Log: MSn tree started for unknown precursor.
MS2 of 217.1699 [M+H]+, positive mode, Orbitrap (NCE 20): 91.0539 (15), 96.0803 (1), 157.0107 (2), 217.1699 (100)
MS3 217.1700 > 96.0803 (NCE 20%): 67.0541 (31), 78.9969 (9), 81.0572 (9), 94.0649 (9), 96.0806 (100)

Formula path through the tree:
C14H21N2+ -(C8H11N)-> C6H10N+
1. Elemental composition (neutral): C14H20N2
2. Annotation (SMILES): c1ccc(CN2CCC3(CC2)CNC3)cc1
3. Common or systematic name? 7-benzyl-2,7-diazaspiro[3.5]nonane
